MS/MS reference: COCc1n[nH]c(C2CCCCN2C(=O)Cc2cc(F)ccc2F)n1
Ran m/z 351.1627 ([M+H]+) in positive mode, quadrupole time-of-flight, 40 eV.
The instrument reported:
30-100%: 84.082 [C5H10N+] 114.067 [C4H8N3O+] 127.036 [C7H5F2+] 148.088. 5-30%: 82.041 96.081 [C6H10N+] 136.100 137.108 165.114 197.140. 0-5%: 135.093 164.107.
Collision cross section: 178.9
